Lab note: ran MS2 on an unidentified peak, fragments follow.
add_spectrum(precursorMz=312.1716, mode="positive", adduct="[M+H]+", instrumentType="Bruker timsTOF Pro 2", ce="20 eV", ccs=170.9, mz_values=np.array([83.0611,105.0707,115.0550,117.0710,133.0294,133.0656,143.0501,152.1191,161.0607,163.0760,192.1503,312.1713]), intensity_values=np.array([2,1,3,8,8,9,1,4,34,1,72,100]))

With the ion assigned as [M+H]+, the free molecule has mass 312.1716 - 1.0073 = 311.1643.
A 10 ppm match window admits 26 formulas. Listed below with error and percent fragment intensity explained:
C11H21N9S +0.8 ppm, 100%
C18H21N3O2 +3.0 ppm, 100%
C13H22ClN7 +5.8 ppm, 100%
C11H18FN9O +8.0 ppm, 100%
Both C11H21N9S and C18H21N3O2 rationalize the MS/MS pattern to the same extent, and the correct formula is C18H21N3O2 (+3.0 ppm, RDBE 10).
Breaking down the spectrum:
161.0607 C10H9O2+, loss of C8H13N3
152.1191 C8H14N3+, loss of C10H8O2
133.0656 C9H9O+, loss of C9H13N3O
133.0294 C8H5O2+, loss of C10H17N3
117.0710 C9H9+, loss of C9H13N3O2
Substructure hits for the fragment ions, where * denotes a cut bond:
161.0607 *C(=O)c1ccccc1OC1CC1
152.1191 *N1CCC(c2nccn2C)C1
133.0656 *c1ccccc1OC1CC1
Formula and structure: C18H21N3O2; c1ccc(OC2CC2)c(C(=O)N2CCC(c3nccn3C)C2)c1
The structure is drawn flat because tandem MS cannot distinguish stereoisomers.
